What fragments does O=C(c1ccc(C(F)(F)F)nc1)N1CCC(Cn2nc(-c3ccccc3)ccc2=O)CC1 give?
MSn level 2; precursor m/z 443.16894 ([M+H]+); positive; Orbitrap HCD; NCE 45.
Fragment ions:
81.06964 124
96.08050 72
98.09617 183
173.07076 309
174.01594 999
185.07070 98
220.07890 161
271.10525 298
